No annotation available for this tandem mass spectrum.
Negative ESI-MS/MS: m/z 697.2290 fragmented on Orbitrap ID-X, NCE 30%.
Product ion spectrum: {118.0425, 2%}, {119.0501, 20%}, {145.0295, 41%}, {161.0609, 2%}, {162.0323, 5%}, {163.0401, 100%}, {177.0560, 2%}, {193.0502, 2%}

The [M-H]- assignment implies a neutral mass of 697.2290 + 1.0073 = 698.2363 Da.
640 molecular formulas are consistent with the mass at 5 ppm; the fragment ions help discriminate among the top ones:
C39H38O12 -0.1 ppm, 100%
C24H42N8O12S2 -0.1 ppm, 100%
C35H34F4N4O7 -0.1 ppm, 100%
C31H39F5O12 +0.2 ppm, 100%
C33H31FN10O7 +0.2 ppm, 100%
Parsimony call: C39H38O12 (-0.1 ppm, RDBE 21) beats C31H39F5O12, which covers the fragments equally but needs more heteroatom kinds.
With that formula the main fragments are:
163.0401 C9H7O3-, loss of C30H30O9; coumarate
162.0323 C9H6O3-, loss of C30H31O9
145.0295 C9H5O2-, loss of C30H32O10
119.0501 C8H7O-, loss of C31H30O11
Answer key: Dadahol A (C39H38O12); SMILES COc1cc(C(O)C(COC(=O)C=Cc2ccc(O)cc2)Oc2c(OC)cc(C=CCOC(=O)C=Cc3ccc(O)cc3)cc2OC)ccc1O
What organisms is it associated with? Artocarpus lacucha, Artocarpus dadah
